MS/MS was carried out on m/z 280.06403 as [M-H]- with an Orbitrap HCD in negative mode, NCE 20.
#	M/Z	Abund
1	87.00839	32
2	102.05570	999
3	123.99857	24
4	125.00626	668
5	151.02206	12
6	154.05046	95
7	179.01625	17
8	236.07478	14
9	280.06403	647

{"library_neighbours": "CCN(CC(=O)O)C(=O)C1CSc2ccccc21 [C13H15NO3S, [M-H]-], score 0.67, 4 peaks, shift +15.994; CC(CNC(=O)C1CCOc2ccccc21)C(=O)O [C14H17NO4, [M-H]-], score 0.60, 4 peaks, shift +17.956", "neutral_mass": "281.0722", "candidate_formulas": "C6H10ClF2N9 (-1.0 ppm), C16H12ClN3 (-2.4 ppm), C13H15NO4S (-3.1 ppm), C17H7N5 (+4.1 ppm); 15 CHNOPSFCl formulas within 5 ppm", "formula": "C13H15NO4S", "smiles": "CC(C)(NC(=O)C1CSc2ccccc2O1)C(=O)O"}
